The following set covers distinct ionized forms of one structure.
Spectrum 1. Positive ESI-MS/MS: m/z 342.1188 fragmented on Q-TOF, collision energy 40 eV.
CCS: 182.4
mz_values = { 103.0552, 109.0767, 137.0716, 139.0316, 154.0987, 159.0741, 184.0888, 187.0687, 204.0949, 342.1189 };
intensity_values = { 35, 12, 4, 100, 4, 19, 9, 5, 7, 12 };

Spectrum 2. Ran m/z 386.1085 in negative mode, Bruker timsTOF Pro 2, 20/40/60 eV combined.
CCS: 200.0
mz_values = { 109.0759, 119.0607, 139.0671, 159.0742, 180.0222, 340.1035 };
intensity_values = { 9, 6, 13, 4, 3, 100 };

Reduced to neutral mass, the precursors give 341.1115 from 342.1188 as [M+H]+, 341.1103 from 386.1085 as [M+HCOO]-.
- Formula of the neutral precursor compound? C16H18ClF2N3O
- Annotate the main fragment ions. from the [M+H]+ precursor, 159.0741 C7H9F2N2+; 154.0987 C7H12N3O+; 137.0716 C7H9N2O+
- In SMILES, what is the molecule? Cc1nn(C(F)F)c(C)c1CC(=O)NC(C)c1ccc(Cl)cc1
